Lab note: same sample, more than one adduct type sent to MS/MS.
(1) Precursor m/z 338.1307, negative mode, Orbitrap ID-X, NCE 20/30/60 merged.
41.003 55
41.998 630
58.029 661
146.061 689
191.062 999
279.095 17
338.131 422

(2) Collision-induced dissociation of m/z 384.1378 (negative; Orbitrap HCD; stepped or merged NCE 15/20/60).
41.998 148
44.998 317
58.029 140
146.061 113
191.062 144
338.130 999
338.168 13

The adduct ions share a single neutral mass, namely 339.1380 from 338.1307 as [M-H]-; 339.1396 from 384.1378 as [M+HCOO]-.
- what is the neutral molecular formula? C19H18FN3O2
- Annotate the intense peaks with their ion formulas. from the [M+HCOO]- precursor, 338.130 C19H17FN3O2-, 146.061 C9H8NO-, 58.029 C2H4NO-, 41.998 CNO-
- Structure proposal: Cn1cc(C(=O)NC(CC(N)=O)c2ccccc2)c2cc(F)ccc21
